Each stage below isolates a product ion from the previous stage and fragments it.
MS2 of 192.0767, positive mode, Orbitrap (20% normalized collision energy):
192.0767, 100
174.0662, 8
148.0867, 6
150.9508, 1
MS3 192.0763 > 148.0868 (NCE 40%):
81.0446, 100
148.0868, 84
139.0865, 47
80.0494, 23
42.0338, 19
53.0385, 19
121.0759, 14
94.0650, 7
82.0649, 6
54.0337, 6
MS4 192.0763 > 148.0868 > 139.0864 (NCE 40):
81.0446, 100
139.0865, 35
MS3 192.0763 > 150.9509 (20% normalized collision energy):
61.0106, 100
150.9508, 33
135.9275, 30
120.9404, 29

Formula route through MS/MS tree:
C9H10N3O2+ -(CO2)-> C8H10N3+
Question: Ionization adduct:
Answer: [M+H]+
Question: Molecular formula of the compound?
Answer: C9H9N3O2
Question: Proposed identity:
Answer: 5,7-dimethylpyrazolo[1,5-a]pyrimidine-2-carboxylic acid
Question: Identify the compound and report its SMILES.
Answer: c1(C)cc(C)n2nc(C(=O)O)cc2n1
